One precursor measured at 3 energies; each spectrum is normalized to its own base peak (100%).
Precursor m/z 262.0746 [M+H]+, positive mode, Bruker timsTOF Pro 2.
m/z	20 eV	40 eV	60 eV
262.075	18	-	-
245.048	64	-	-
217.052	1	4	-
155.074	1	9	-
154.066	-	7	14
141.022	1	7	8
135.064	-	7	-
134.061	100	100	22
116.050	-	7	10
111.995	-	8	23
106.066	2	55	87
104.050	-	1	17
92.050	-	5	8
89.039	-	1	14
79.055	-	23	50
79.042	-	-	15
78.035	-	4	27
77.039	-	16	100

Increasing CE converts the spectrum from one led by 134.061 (C8H8NO+) to one led by 77.039 (C6H5+).
Fragments: 245.048 C13H10ClN2O+, 134.061 C8H8NO+, 111.995 C5H3ClN+, 106.066 C7H8N+, 104.050 C7H6N+, 89.039 C7H5+, 79.055 C6H7+, 79.042 C5H5N+
Formula: C13H12ClN3O
Smiles: NC(=O)c1cccc(CNc2ccc(Cl)cn2)c1
